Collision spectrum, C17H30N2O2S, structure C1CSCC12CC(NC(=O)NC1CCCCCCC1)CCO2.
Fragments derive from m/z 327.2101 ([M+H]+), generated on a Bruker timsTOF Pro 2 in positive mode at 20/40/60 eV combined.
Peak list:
strong (>30%): 174.096 171.150 74.060
medium (5-30%): 327.210 157.069 139.059 127.058 105.071 97.011 93.071 79.055 77.039
Collision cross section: 184.3
